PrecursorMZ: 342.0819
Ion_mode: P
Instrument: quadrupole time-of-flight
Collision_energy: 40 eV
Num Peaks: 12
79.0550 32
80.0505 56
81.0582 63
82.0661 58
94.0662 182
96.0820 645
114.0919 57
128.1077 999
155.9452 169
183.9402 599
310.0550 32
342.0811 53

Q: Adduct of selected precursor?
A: [M+H]+
Q: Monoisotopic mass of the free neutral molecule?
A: 341.0739
Q: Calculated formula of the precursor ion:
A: C14H21BrN3O2+
Q: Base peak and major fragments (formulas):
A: 183.9402 C6H3BrNO+; 155.9452 C5H3BrN+; 128.1077 C7H14NO+; 114.0919 C6H12NO+; 96.0820 C6H10N+; 94.0662 C6H8N+; 82.0661 C5H8N+; 81.0582 C5H7N+
Q: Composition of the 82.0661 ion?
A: C5H8N+
Q: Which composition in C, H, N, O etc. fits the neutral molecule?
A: C14H20BrN3O2
Q: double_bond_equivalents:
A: 6
Q: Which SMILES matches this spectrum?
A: COC1CC(CN(C)C(=O)c2cncc(Br)c2)N(C)C1
